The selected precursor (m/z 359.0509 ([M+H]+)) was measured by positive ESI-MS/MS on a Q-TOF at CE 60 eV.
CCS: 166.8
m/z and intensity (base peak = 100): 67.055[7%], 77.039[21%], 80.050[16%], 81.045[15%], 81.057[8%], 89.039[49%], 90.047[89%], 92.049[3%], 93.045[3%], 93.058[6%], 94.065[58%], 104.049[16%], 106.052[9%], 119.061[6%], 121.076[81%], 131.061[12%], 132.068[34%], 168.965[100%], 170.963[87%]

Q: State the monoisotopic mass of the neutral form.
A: 358.0429
Q: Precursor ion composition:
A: C16H16BrN4O+
Q: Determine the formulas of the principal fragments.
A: 168.965 C7H6Br+; 121.076 C7H9N2+; 94.065 C6H8N+; 90.047 C7H6+; 89.039 C7H5+
Q: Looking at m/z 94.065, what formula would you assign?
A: C6H8N+
Q: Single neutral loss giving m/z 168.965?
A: C9H10N4O
Q: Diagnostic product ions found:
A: 77.039 = phenyl
Q: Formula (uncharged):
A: C16H15BrN4O
Q: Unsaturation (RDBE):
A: 11
Q: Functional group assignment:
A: benzene ring; pyrazole; aryl bromide
Q: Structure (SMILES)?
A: Brc1ccccc1Cc1noc(C2CCc3cn[nH]c3C2)n1
